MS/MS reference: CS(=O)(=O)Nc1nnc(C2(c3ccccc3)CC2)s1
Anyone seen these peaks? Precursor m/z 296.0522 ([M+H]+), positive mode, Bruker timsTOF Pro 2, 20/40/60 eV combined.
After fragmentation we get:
MAJOR, 30-100%: 174.038 296.053
MODERATE, 5-30%: 103.055 115.055 117.070 128.063 130.066 143.074 147.027 148.025 149.041 176.054 217.067
MINOR, 0-5%: 129.070 142.066 157.077 173.029 189.039 202.044 216.060
CCS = 164.9
